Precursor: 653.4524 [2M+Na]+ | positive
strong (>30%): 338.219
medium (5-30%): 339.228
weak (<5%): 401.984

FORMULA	C19H29N3O
FRAGMENTS	338.219 C19H29N3NaO+
INSTRUMENT	Bruker timsTOF Pro 2
COLLISION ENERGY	20 eV
CCS	259.7
